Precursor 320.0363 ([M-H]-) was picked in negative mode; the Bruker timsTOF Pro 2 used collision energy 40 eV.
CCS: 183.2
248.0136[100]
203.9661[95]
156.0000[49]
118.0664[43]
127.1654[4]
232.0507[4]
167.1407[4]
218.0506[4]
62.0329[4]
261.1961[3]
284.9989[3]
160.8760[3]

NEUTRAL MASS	321.0438
CANDIDATE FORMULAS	C12H16ClNO5S (-0.6 ppm), C12H14Cl2FN3O2 (-3.5 ppm), C8H12ClN7O3S (+7.8 ppm), C11H8ClF4N5 (+9.8 ppm); 82 CHNOPSFCl formulas within 10 ppm
FORMULA	C12H16ClNO5S
SMILES	COc1cc(C)c(S(=O)(=O)N(C)CCC(=O)O)cc1Cl
NAME	3-(N-methyl-5-chloro-4-methoxy-2-methylbenzenesulfonamido)propanoic acid
